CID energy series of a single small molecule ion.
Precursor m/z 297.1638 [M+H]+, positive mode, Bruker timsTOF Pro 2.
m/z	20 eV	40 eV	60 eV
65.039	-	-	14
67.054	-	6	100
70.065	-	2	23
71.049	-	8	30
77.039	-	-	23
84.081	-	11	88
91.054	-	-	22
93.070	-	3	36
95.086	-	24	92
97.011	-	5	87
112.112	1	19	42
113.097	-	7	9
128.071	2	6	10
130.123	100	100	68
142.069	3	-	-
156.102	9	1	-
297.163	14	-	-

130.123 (C7H16NO+) is most intense at low collision energy but is overtaken by 67.054 (C5H7+) at high collision energy.
FORMULA: C15H24N2O2S
SMILES: O=C(NCCCc1cccs1)N1CCCCC1CCO
